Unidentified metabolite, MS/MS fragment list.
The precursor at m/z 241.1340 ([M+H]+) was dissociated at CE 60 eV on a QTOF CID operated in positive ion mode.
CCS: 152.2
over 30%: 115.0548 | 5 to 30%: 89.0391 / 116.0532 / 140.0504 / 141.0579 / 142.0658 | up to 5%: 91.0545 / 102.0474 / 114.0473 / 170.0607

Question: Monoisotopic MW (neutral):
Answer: 240.1263
Question: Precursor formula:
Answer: C15H17N2O+
Question: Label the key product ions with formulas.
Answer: 142.0658 C10H8N+, 141.0579 C10H7N+, 140.0504 C10H6N+
Question: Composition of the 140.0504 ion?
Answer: C10H6N+
Question: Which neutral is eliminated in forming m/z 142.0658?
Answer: C5H9NO
Question: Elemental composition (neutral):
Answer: C15H16N2O
Question: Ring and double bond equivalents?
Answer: 9
Question: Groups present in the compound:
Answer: amide, benzene ring, pyridine, pyrrolidine
Question: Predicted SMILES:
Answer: Cc1ccc2cccc(C(=O)N3CCCC3)c2n1
